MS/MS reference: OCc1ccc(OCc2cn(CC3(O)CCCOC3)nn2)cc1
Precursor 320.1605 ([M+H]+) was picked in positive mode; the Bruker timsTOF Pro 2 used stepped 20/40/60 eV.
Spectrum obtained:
intense (over 30%): 101.0605, 320.1609, 68.0500
moderate (5 to 30%): 107.0503, 214.1186, 97.0658, 84.0449, 302.1502, 83.0491, 168.1034, 77.0389, 79.0547, 87.0444, 290.1491, 196.1076
faint (up to 5%): 85.0650
CCS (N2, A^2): 177.9
